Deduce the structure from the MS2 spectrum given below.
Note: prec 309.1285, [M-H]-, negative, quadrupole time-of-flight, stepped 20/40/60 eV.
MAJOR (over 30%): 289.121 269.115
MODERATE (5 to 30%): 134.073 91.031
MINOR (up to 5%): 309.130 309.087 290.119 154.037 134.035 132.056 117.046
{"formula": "C13H16F2N6O", "smiles": "[nH]1cnc(C2CCCCN2C(=O)c2ccn(CC(F)F)n2)n1"}
